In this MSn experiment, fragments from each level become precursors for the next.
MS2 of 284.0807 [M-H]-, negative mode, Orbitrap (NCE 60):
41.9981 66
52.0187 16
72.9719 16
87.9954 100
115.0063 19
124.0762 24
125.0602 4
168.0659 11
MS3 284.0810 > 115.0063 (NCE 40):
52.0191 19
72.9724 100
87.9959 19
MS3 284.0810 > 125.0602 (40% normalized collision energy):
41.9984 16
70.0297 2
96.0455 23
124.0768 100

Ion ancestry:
C12H15ClN3O3- -(C8H11NO3)-> C4H4ClN2-
C12H15ClN3O3- -(C5H6ClN3O)-> C7H9O2-
Q: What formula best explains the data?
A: C12H16ClN3O3
Q: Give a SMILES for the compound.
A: Cn1ncc(Cl)c1C(=O)NC1CCC(C(=O)O)CC1
